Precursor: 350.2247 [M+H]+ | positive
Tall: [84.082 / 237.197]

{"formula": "C19H28FN3O2", "groups": "urea; pyridine; piperidine; aryl fluoride", "smiles": "CC1CCCC(CNC(=O)N2CCC(Oc3ncccc3F)CC2)C1", "instrument": "Bruker timsTOF Pro 2", "collision_energy": "20 eV", "ccs": "182.5"}
